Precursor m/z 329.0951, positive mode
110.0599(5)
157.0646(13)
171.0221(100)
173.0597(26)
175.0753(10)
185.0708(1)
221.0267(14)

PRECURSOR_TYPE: [M+H]+
Identify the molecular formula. C17H16N2O3S
SMILES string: COc1ccc(S(=O)(=O)NCc2ccccn2)c2ccccc12
MS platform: Orbitrap ID-X
Collision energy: NCE 30%
